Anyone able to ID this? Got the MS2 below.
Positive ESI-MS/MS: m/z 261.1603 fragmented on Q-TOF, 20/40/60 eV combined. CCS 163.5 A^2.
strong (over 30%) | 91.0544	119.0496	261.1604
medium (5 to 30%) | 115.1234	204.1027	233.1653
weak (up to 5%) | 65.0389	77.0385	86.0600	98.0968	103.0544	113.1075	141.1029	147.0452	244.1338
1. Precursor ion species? [M+H]+
2. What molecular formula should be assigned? C15H20N2O2
3. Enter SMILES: CC1CN(C(=O)C2Cc3ccccc3O2)CC(C)N1
